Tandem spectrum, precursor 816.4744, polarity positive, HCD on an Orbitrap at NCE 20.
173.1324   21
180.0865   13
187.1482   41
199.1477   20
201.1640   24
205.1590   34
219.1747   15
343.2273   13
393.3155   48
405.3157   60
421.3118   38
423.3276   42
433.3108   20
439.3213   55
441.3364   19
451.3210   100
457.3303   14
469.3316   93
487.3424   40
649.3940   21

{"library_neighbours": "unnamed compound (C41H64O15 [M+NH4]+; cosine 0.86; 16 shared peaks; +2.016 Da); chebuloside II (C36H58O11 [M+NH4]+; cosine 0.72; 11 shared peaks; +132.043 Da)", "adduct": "[M+NH4]+", "neutral_mass": "798.4402", "formula": "C41H66O15", "fragments": "487.3424 C30H47O5+, 469.3316 C30H45O4+, 451.3210 C30H43O3+, 439.3213 C29H43O3+, 423.3276 C29H43O2+, 405.3157 C29H41O+, 393.3155 C28H41O+, 187.1482 C14H19+", "class": "Prenol lipids / Terpene glycosides", "smiles": "CC1(CO)CCC2(C(=O)OC3OC(CO)C(O)C(O)C3O)CCC3(C)C(=CCC4C5(C)CC(O)C(OC6OCC(O)C(O)C6O)C(C)(CO)C5CCC43C)C2C1"}
